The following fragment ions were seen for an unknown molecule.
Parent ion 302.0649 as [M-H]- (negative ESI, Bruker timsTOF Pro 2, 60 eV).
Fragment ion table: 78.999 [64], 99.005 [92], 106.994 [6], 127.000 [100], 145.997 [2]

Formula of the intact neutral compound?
C13H12F3NO4
Structural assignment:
CC1CN(C(=O)c2cc(F)c(F)c(O)c2F)CC1C(=O)O
